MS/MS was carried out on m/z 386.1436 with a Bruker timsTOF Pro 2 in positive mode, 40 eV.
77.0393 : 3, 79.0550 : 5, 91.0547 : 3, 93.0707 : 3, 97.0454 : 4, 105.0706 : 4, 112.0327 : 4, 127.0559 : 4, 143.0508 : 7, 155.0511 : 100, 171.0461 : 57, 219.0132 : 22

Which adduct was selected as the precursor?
[M+H]+
Candidate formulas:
C18H24FNO5S (+1.0 ppm), C16H27ClF2NO3P (-5.7 ppm), C12H24ClF4N3O4 (-7.3 ppm), C11H25ClN7O4P (-8.0 ppm), C19H15N9O (-9.4 ppm); 106 CHNOPSFCl formulas within 10 ppm
Give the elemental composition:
C18H24FNO5S
Top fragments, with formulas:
219.0132 C8H8FO4S+; 155.0511 C8H8FO2+; 143.0508 C7H8FO2+; 127.0559 C7H8FO+; 112.0327 C6H5FO+; 97.0454 C6H6F+; 91.0547 C7H7+
Putative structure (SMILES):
C1CC1C1N(S(=O)(=O)c2cc(OC)c(OC)cc2F)CC12CCOCC2
